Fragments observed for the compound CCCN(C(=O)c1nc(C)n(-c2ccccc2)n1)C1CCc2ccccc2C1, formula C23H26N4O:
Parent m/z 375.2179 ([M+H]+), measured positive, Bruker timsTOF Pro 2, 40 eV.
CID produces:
peak 91.055 10
peak 116.063 3
peak 117.046 2
peak 129.070 4
peak 131.086 52
peak 160.088 2
peak 185.083 29
peak 186.067 100
peak 203.093 2
peak 245.140 31
